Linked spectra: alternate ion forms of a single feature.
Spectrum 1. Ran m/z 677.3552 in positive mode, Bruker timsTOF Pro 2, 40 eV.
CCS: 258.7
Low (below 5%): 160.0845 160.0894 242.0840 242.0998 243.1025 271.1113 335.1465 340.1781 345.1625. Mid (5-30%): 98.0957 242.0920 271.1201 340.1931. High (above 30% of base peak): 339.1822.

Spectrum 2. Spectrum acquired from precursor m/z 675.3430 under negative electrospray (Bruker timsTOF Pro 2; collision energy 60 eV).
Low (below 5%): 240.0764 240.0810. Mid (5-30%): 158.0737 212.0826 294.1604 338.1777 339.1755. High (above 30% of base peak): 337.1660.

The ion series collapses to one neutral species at 338.1740 from 677.3552 as [2M+H]+; 338.1751 from 675.3430 as [2M-H]-.
1. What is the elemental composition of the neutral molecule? C19H22N4O2
2. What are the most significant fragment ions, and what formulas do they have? from the [2M+H]+ precursor, 339.1822 C19H23N4O2+; 271.1201 C14H15N4O2+; 242.0920 C13H12N3O2+; 98.0957 C6H12N+
3. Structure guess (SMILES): O=C(Nc1cccc(-c2ccn[nH]2)c1)C1CC(=O)N(C2CCCC2)C1
4. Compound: 1-cyclopentyl-5-oxo-N-[3-(1H-pyrazol-5-yl)phenyl]pyrrolidine-3-carboxamide
